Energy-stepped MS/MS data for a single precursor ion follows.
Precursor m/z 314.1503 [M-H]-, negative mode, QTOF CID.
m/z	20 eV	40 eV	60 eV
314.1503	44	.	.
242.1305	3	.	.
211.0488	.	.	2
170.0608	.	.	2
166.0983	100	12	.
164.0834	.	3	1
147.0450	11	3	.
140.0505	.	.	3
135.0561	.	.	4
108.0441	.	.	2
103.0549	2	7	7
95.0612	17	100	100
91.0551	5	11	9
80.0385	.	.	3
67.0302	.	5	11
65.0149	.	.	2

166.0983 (C8H12N3O-) dominates at low energy and 95.0612 (C5H7N2-) at high energy.
Formula	C17H21N3O3
Smiles	CCN(C(=O)c1cnn(CC)c1)C(Cc1ccccc1)C(=O)O
Name	2-[N-ethyl-1-(1-ethyl-1H-pyrazol-4-yl)formamido]-3-phenylpropanoic acid
